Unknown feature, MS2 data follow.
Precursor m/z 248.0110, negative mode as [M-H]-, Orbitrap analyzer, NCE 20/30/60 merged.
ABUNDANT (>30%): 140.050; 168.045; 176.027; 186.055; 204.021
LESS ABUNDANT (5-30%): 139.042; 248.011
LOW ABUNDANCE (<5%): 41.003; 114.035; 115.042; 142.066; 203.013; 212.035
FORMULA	C12H8ClNO3
SMILES	O=C(O)c1ccc(=O)n(-c2cccc(Cl)c2)c1
